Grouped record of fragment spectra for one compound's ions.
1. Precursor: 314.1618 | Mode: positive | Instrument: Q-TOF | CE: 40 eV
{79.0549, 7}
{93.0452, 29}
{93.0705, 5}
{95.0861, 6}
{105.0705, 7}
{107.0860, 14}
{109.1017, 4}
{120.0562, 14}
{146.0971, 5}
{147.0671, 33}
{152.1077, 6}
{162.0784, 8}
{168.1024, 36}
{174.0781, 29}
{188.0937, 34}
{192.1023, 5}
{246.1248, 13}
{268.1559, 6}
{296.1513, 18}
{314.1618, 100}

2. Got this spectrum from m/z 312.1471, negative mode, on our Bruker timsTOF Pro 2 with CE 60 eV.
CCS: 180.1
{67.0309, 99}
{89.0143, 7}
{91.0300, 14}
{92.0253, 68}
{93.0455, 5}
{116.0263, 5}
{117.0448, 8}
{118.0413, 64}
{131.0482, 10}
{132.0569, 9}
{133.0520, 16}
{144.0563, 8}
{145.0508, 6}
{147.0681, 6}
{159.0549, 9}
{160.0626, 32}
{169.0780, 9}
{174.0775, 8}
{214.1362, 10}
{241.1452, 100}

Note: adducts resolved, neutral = 313.1545 from 314.1618 as [M+H]+; 313.1544 from 312.1471 as [M-H]-.
1. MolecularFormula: C16H19N5O2
2. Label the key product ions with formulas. from the [M-H]- precursor, 241.1452 C14H17N4-; 160.0626 C7H6N5-; 118.0413 C6H4N3-; 92.0253 C4H2N3-; 67.0309 C3H3N2-
3. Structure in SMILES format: O=C(O)C1CC2CCC1CN(c1cncc(-n3cccn3)n1)C2
